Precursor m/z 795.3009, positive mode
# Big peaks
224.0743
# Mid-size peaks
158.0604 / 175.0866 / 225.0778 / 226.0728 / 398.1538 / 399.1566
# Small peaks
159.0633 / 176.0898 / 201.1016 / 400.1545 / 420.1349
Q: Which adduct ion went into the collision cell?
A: [2M+H]+
Q: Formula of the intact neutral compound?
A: C21H23N3O3S
Q: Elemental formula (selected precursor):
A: C42H47N6O6S2+
Q: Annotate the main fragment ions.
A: 224.0743 C11H14NO2S+; 175.0866 C10H11N2O+; 158.0604 C10H8NO+
Q: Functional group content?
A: amide, aniline nitrogen, sulfonamide, benzene ring, indole
Q: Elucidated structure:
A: Cc1[nH]c2ccccc2c1C(=O)NC(C)c1ccc(N2CCCS2(=O)=O)cc1
Q: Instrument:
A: Bruker timsTOF Pro 2
Q: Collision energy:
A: 40 eV
Q: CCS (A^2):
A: 272.9
